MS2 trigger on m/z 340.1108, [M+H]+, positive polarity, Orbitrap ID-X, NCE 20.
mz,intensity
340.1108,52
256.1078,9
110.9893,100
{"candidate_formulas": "C18H17N3O2S (-1.8 ppm), C11H20ClFN5O2P (+2.4 ppm), C16H11F2N7 (-2.6 ppm), C10H19ClFN7OS (-2.7 ppm); 37 CHNOPSFCl formulas within 5 ppm", "formula": "C18H17N3O2S", "precursor_ion": "C18H18N3O2S+", "rdbe": "12", "groups": "amide; benzene ring; pyrrolidine; thiophene", "smiles": "Cc1noc(C2CN(C(=O)c3cccs3)CC2c2ccccc2)n1"}
